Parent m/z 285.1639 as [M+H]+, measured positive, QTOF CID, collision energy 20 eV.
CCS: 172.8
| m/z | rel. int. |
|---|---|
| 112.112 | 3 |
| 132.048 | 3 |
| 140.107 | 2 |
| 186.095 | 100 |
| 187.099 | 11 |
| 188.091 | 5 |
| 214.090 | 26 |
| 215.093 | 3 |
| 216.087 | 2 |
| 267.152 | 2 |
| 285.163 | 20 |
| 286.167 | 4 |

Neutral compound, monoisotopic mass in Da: 284.1558. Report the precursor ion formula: C14H25N2O2S+. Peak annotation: 214.090 C10H16NO2S+; 186.095 C9H16NOS+. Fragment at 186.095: C9H16NOS+. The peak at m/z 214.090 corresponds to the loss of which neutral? C4H9N. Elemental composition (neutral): C14H24N2O2S. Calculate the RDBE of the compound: 4. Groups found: amide, thioether. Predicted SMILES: CC(C)(SCC(=O)NC1CCC1)C(=O)NC1CCC1.
